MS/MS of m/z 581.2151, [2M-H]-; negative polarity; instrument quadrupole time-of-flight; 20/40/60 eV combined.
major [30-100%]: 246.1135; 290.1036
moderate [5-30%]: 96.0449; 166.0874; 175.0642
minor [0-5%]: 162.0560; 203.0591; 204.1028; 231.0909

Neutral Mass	291.1107
Formula	C15H17NO5
Fragments	290.1036 C15H16NO5-, 246.1135 C14H16NO3-, 175.0642 C10H9NO2-, 166.0874 C9H12NO2-, 96.0449 C5H6NO-
Groups	carboxylic acid, amide, furan
Smiles	Cc1oc(C(C)C)cc1C(=O)NCc1ccc(C(=O)O)o1
Name	5-({[2-methyl-5-(propan-2-yl)furan-3-yl]formamido}methyl)furan-2-carboxylic acid
